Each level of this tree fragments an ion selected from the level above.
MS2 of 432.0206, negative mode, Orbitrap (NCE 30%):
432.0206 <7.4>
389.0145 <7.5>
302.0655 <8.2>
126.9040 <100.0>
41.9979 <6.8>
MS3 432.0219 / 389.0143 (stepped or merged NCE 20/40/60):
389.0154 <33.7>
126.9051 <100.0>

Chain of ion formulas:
C18H15IN3O2-, minus CHNO gives C17H14IN2O-
Adduct	[M-H]-
Formula	C18H16IN3O2
Smiles	O(C)c1cccc(Nc2c(C(N)=O)cnc3c(C)cc(I)cc23)c1
